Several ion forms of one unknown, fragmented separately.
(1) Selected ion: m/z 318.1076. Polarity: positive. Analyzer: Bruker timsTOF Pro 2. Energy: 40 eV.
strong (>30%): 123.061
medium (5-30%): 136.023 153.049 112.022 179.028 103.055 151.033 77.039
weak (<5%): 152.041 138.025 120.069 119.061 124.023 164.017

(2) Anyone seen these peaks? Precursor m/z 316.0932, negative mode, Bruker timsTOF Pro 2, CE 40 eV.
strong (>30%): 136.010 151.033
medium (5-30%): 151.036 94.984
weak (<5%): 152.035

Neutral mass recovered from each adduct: 317.1003 from 318.1076 as [M+H]+, 317.1005 from 316.0932 as [M-H]-.
FORMULA	C16H16FN3OS
FRAGMENTS	from the [M-H]- precursor, 151.033 C7H7N2S-, 136.010 C6H4N2S-
SMILES	Cc1ccc(CNC(=O)c2cc3c(C)nn(C)c3s2)cc1F
